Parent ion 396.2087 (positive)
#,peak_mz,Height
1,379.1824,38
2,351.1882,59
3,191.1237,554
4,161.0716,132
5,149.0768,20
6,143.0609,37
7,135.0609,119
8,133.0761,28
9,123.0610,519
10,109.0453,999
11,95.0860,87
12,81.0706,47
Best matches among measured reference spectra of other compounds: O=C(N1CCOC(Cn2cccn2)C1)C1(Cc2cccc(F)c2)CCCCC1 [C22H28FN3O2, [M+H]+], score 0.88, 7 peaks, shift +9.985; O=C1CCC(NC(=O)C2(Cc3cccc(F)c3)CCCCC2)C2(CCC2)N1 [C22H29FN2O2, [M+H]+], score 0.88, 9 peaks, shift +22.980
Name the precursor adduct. [M+H]+
State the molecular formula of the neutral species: C23H26FN3O2
Any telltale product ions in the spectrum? 109.0453 = fluorobenzyl
Putative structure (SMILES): NC(=O)N1CCc2ccc(NC(=O)C3(Cc4cccc(F)c4)CCCCC3)cc21
Instrument: Bruker timsTOF Pro 2
CE: 40 eV
Collision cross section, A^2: 193.9
